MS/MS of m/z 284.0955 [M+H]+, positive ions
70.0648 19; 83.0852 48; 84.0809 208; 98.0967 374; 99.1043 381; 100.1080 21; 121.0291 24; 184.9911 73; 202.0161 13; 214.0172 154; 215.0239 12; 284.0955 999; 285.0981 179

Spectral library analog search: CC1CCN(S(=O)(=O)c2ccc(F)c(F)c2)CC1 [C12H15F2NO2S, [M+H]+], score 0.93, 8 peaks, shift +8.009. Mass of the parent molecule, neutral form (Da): 283.0878. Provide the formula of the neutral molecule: C13H17NO4S. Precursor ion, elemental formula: C13H18NO4S+. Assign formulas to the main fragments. 214.0172 C8H8NO4S+, 184.9911 C7H5O4S+, 99.1043 C6H13N+, 98.0967 C6H12N+, 84.0809 C5H10N+, 83.0852 C6H11+. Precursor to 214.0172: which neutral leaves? C5H10. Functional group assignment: carboxylic acid; sulfonamide; benzene ring; piperidine. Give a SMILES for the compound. c1ccc(C(=O)O)cc1S(=O)(=O)N1CCCC(C)C1. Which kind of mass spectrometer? Bruker timsTOF Pro 2. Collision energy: 20 eV. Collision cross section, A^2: 161.2.
